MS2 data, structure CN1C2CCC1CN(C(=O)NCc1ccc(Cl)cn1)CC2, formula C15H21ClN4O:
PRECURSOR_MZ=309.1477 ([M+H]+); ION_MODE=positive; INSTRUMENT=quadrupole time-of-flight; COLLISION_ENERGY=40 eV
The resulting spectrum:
<pre>
> 81.070 (0.109) C6H9+
> 111.055 (0.269) C5H7N2O+
> 113.108 (0.125) C6H13N2+
> 126.011 (0.568) C6H5ClN+
> 141.140 (1.000) C8H17N2+
> 167.118 (0.796) C9H15N2O+
> 169.016 (0.254) C7H6ClN2O+
</pre>
